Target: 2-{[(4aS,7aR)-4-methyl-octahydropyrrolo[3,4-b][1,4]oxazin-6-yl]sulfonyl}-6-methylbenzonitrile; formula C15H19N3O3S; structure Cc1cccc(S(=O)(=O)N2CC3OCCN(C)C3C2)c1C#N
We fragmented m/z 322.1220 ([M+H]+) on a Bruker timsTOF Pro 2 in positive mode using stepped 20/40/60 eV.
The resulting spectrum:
- major: 112.076 [C6H10NO+] 322.123 [C15H20N3O3S+]
- moderate: 82.065 [C5H8N+] 100.076 [C5H10NO+] 141.103 [C7H13N2O+]
- minor: 111.092 [C6H11N2+] 114.092 [C6H12NO+] 116.050 [C8H6N+]
Ion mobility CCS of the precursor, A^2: 166.7
